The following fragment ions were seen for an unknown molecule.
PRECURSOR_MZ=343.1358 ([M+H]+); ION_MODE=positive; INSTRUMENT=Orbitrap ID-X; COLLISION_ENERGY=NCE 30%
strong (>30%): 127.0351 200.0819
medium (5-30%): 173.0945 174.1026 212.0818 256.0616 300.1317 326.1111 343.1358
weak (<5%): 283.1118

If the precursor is [M+H]+, then M = 343.1358 - 1.0073 = 342.1285 Da.
Accurate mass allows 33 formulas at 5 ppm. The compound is C18H16F2N4O (-2.0 ppm, 12 rings plus double bonds).
Major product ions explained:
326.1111 C18H14F2N3O+, loss of ammonia (H3N)
212.0818 C12H10N3O+, loss of C6H7F2N
200.0819 C11H10N3O+, loss of C7H7F2N
174.1026 C10H12N3+, loss of C8H5F2NO
173.0945 C10H11N3+, loss of C8H6F2NO
127.0351 C7H5F2+, loss of C11H12N4O
Substructure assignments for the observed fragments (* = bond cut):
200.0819 *C(=O)Nc1cc(C)n(-c2ccccc2)n1
174.1026 *Nc1cc(C)n(-c2ccccc2)n1
173.0945 *Nc1cc(C)n(-c2ccccc2)n1
127.0351 *Cc1ccc(F)c(F)c1
Formula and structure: C18H16F2N4O; Cc1cc(NC(=O)NCc2ccc(F)c(F)c2)nn1-c1ccccc1
